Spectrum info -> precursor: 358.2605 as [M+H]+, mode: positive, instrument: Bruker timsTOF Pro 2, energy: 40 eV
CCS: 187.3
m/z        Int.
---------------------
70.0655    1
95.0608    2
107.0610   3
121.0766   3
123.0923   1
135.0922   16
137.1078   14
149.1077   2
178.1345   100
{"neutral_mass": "357.2529", "formula": "C20H31N5O", "groups": "tertiary amine, piperidine, pyrazole", "name": "1-{[(2R,3S)-2-(1-ethyl-1H-pyrazol-4-yl)oxan-3-yl]methyl}-4-(1-methyl-1H-pyrazol-5-yl)piperidine", "smiles": "CCn1cc(C2OCCCC2CN2CCC(c3ccnn3C)CC2)cn1"}
